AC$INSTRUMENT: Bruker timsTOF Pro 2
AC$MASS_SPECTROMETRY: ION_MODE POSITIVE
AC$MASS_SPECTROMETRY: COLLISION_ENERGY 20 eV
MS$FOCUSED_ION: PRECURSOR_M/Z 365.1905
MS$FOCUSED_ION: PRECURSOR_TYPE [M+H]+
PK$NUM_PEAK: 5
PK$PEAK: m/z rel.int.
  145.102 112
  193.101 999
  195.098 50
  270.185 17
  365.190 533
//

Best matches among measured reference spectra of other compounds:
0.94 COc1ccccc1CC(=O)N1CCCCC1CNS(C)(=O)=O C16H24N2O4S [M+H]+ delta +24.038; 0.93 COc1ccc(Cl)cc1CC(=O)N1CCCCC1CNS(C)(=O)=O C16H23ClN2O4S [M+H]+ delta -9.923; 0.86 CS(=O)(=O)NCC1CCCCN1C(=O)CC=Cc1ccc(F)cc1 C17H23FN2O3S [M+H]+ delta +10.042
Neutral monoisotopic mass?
364.1821
Formulas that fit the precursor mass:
C18H33ClO3S (-1.8 ppm), C19H28N2O3S (+3.2 ppm), C12H28F3N4O3P (-5.2 ppm), C20H21FN6 (+5.6 ppm); 55 CHNOPSFCl formulas within 10 ppm
Identify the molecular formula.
C19H28N2O3S
Structure, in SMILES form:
CS(=O)(=O)NCC1CCCCN1C(=O)Cc1ccc2c(c1)CCCC2
